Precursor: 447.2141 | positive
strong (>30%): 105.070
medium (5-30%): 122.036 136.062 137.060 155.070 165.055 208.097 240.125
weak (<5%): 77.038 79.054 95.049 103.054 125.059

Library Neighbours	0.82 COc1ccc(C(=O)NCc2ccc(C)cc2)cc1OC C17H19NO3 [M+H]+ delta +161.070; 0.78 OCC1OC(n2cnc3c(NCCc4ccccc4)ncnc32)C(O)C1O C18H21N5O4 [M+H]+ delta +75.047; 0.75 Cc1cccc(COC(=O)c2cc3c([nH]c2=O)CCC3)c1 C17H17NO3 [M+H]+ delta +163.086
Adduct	[M+H]+
Neutral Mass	446.2066
Formula	C24H26N6O3
Fragments	240.125 C13H14N5+, 208.097 C11H14NO3+, 165.055 C9H9O3+, 137.060 C8H9O2+, 136.062 C5H6N5+, 122.036 C7H6O2+, 105.070 C8H9+, 79.054 C6H7+
Groups	amide, methoxy, benzene ring, pyrazole, pyrimidine
Smiles	COc1cc(OC)cc(C(=O)NCCn2ncc3c(NCCc4ccccc4)ncnc32)c1
Instrument	Orbitrap ID-X
Collision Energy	NCE 60
